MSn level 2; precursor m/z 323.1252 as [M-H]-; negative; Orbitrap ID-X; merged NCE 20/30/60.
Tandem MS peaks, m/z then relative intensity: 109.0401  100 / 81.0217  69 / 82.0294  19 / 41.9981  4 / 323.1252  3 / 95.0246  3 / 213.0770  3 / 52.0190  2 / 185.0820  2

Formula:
C16H16N6O2
Structure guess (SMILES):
Cn1nccc1-c1cncc(CNC(=O)Cn2ncccc2=O)c1
